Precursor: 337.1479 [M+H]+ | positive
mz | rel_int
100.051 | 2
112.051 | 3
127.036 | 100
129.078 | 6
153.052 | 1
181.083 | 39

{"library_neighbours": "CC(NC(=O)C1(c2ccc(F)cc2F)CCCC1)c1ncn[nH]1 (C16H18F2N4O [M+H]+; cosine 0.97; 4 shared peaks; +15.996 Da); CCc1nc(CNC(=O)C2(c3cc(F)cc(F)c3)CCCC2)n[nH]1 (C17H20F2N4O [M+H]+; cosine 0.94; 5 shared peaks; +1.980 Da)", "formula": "C16H18F2N4O2", "rdbe": "9", "smiles": "O=C(NCCc1n[nH]c(=O)[nH]1)C1(c2ccc(F)cc2F)CCCC1", "instrument": "Bruker timsTOF Pro 2", "collision_energy": "40 eV", "ccs": "179.1"}
